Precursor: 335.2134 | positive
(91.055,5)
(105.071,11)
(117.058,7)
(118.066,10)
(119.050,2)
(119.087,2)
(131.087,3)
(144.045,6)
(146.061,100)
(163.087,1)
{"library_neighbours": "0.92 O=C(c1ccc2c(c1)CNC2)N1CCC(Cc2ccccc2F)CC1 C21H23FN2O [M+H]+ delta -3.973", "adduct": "[M+H]+", "formula": "C22H26N2O", "diagnostic_ions": "91.055 = benzyl/tropylium", "smiles": "Cc1cccc(CC2(C)CCCN2C(=O)c2ccc3c(c2)CNC3)c1", "instrument": "Bruker timsTOF Pro 2", "collision_energy": "40 eV", "ccs": "183.3"}
